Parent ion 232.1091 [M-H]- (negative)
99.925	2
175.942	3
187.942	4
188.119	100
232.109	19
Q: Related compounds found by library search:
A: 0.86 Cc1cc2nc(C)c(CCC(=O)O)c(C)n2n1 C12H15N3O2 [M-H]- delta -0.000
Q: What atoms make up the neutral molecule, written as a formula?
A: C12H15N3O2
Q: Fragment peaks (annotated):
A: 188.119 C11H14N3-
Q: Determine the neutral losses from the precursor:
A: CO2 (carbon dioxide) to 188.119
Q: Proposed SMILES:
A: CCc1cc(C(=O)O)c2c(C)nn(CC)c2n1
Q: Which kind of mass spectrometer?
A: Orbitrap ID-X
Q: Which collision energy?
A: NCE 15/20/60 merged
